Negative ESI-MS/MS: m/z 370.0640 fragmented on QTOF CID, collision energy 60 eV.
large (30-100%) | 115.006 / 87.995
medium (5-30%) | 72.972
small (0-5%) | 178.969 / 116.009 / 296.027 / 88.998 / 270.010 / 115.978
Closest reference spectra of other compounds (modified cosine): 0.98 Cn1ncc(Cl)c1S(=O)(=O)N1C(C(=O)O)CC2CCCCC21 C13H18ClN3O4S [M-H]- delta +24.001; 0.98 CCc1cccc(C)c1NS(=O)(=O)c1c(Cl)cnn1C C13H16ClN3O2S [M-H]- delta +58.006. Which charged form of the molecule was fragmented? [M-H]-. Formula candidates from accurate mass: C23H14ClNO2 (-0.1 ppm), C22H14NO3P (+0.4 ppm), C15H18ClN3O4S (+1.7 ppm), C13H14F5N3O2S (-3.8 ppm), C10H19Cl2N7O2S (+4.0 ppm); 147 CHNOPSFCl formulas within 10 ppm. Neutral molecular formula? C15H18ClN3O4S. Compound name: 2-{[4-(4-chloro-1-methyl-1H-pyrazole-5-sulfonamido)phenyl]methyl}butanoic acid. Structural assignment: CCC(Cc1ccc(NS(=O)(=O)c2c(Cl)cnn2C)cc1)C(=O)O.
